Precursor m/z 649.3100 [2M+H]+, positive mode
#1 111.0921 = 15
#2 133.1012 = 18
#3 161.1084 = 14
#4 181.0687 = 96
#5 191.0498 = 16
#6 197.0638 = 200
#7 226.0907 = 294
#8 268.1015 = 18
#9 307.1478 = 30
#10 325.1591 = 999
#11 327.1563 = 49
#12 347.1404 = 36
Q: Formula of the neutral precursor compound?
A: C16H24N2O3S
Q: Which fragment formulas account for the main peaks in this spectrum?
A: 307.1478 C16H23N2O2S+, 226.0907 C11H16NO2S+, 197.0638 C10H13O2S+, 181.0687 C10H13OS+
Q: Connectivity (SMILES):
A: C=CCNC(=O)CCNS(=O)(=O)c1ccc(C(C)(C)C)cc1
Q: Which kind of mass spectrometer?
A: Bruker timsTOF Pro 2
Q: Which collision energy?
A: stepped 20/40/60 eV
Q: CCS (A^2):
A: 265.1
